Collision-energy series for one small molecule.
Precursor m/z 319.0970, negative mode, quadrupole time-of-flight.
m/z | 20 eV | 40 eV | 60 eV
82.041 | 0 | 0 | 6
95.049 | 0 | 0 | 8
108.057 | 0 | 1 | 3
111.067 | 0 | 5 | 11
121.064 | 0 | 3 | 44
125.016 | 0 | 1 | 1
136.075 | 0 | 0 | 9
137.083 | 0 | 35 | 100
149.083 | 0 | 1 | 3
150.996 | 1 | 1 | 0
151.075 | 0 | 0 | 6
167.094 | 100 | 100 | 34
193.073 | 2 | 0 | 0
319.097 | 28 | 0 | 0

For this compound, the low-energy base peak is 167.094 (C7H11N4O-) and the high-energy base peak is 137.083 (C6H9N4-).
1. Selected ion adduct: [M-H]-
2. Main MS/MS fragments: 167.094 C7H11N4O-; 137.083 C6H9N4-; 121.064 C8H9O-; 111.067 C4H7N4-
3. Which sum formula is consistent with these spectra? C15H17ClN4O2
4. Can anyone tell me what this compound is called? 2-(4-chlorophenyl)-N-{[5-(oxolan-2-yl)-4H-1,2,4-triazol-3-yl]methyl}acetamide
5. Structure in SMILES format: O=C(Cc1ccc(Cl)cc1)NCc1nnc(C2CCCO2)[nH]1
